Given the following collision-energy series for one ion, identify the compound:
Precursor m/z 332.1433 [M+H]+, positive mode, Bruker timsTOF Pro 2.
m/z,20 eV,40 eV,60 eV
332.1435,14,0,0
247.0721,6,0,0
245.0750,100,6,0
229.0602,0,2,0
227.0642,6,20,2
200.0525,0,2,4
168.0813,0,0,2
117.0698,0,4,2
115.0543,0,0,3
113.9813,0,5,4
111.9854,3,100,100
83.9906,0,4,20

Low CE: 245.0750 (C13H13N2OS+) most intense. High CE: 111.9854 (C4H2NOS+) most intense.
1. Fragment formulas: 245.0750 C13H13N2OS+; 227.0642 C13H11N2S+; 111.9854 C4H2NOS+; 83.9906 C3H2NS+
2. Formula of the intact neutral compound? C17H21N3O2S
3. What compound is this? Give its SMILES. C1COCCN1C(CNC(=O)c1cscn1)c1cccc(C)c1
